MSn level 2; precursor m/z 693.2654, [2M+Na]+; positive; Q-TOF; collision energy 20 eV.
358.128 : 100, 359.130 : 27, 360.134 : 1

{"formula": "C18H17N5O2", "rdbe": "13"}
